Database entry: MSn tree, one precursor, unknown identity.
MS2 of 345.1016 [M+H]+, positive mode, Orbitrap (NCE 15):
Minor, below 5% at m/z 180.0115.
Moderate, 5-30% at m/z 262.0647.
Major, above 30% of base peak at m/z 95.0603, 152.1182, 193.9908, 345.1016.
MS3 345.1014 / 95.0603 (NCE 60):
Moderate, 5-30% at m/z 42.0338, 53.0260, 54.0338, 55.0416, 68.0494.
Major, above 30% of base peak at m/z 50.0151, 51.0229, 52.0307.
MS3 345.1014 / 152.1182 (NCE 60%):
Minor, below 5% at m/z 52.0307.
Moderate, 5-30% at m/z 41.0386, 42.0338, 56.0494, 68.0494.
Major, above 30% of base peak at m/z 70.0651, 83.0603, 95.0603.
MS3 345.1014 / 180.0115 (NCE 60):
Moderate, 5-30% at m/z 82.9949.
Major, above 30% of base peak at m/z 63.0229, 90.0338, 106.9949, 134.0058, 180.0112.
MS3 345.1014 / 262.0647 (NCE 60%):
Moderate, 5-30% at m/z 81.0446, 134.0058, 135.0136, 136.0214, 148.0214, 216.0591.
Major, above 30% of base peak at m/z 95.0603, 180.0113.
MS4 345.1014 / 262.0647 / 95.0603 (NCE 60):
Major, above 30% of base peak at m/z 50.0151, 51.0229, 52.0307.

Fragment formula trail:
C16H17N4O3S+, minus C11H10N2O3S gives C5H7N2+
C16H17N4O3S+, minus C8H3NO3S gives C8H14N3+
C16H17N4O3S+, minus C8H11N3O gives C8H6NO2S+
Question: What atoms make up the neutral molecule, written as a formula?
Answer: C16H16N4O3S
Question: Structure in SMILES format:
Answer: Cn1nccc1CN(C(=O)c1cc2scc(C(=O)O)c2[nH]1)C1CC1
